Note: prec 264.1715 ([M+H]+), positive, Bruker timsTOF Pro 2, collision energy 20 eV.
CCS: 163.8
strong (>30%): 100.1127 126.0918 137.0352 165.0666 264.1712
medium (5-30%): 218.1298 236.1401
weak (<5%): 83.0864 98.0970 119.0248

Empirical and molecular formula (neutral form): C14H21N3O2
Give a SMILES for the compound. CCOc1ncccc1NC(=O)N1CCCCCC1
